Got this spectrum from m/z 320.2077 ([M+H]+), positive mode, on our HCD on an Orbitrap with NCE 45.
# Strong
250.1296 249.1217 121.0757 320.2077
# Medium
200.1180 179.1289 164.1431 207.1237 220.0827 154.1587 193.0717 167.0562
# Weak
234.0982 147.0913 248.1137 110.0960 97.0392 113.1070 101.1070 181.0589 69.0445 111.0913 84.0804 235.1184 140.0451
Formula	C16H25N5O2
Smiles	CCCCCn1c(N2CCCCC2)nc2c1c(=O)[nH]c(=O)n2C
